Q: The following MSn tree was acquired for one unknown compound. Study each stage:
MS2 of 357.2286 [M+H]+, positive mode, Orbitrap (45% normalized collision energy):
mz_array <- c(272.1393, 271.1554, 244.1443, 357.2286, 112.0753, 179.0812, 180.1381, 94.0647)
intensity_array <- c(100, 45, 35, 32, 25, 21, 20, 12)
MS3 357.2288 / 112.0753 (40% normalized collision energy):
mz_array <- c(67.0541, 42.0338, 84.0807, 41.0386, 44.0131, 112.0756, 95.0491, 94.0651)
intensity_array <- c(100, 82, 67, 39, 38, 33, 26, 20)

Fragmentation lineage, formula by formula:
C20H29N4O2+, minus C14H19N3O gives C6H10NO+
Q: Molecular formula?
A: C20H28N4O2
Q: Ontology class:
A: Organoheterocyclic compounds > Furo2,3-dpyrimidines
Q: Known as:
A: N-CYCLOPENTYL-1-{2,5,6-TRIMETHYLFURO[2,3-D]PYRIMIDIN-4-YL}PIPERIDINE-3-CARBOXAMIDE
Q: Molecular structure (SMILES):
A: C1(NC(=O)C2CCCN(c3nc(C)nc4oc(C)c(C)c34)C2)CCCC1
